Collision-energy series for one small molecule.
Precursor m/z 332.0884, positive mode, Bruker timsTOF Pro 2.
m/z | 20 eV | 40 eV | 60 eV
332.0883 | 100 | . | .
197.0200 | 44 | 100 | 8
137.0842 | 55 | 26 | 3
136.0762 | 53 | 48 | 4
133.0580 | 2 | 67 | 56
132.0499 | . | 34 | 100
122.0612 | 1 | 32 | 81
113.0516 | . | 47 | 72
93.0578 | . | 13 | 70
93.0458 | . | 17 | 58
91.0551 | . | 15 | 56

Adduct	[M+H]+
Fragments	136.0762 C8H10NO+; 133.0580 C5H7F2N2+; 93.0578 C6H7N+
Formula	C13H15F2N3O3S
Smiles	n1cc(S(=O)(=O)Nc2cc(CC)ccc2O)cn1CC(F)F
